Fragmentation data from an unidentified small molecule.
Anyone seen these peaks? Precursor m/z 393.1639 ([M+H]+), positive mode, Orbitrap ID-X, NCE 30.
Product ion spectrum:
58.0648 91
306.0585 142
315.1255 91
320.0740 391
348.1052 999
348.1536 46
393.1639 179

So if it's [M+H]+, the molecule itself is 393.1639 - 1.0073 = 392.1566 Da.
Formula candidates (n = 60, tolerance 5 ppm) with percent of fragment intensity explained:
C16H24N8S2 +0.2 ppm, 97%
C14H26FN6O2PS +1.7 ppm, 100%
C23H24N2O2S +2.0 ppm, 100%
C15H25F5N2O2S +2.4 ppm, 100%
No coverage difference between C23H24N2O2S and C15H25F5N2O2S was observed; formula = C23H24N2O2S (+2.0 ppm, RDBE 13).
Fragment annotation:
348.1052 C21H18NO2S+, loss of dimethylamine or ethylamine (C2H7N)
320.0740 C19H14NO2S+, loss of C4H11N
306.0585 C18H12NO2S+, loss of C5H13N
58.0648 C3H8N+, loss of C20H17NO2S; dimethyliminium
Substructures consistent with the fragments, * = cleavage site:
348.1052 *CC(C)c1ccc(-c2c(O)cc(C)c3[nH]c(=O)c4sccc4c23)cc1
306.0585 *c1ccc(-c2c(O)cc(C)c3[nH]c(=O)c4sccc4c23)cc1
58.0648 *CN(C)C
Match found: C23H24N2O2S / Oc1cc(C)c2[nH]c(=O)c3sccc3c2c1-c1ccc(C(C)CN(C)C)cc1
